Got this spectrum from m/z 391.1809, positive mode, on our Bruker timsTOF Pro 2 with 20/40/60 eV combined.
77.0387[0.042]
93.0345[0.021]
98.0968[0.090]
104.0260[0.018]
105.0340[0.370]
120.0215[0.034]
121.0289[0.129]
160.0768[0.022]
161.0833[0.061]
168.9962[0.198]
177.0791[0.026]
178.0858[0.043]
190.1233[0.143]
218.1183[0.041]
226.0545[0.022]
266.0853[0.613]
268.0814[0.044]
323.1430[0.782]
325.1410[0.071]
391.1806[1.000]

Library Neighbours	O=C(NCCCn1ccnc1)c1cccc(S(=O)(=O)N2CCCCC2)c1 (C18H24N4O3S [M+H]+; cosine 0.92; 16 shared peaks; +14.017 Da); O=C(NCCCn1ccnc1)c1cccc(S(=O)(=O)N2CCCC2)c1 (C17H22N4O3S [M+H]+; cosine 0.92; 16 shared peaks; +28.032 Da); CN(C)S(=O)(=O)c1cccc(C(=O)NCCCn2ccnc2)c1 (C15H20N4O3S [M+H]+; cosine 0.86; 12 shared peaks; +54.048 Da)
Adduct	[M+H]+
Candidate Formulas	C19H26N4O3S (+2.7 ppm), C15H26N4O8 (-3.7 ppm), C15H28ClN6O2P (+9.3 ppm); 104 CHNOPSFCl formulas within 10 ppm
Formula	C19H26N4O3S
Smiles	O=C(NCCCn1ccnc1)c1cccc(S(=O)(=O)N2CCCCCC2)c1
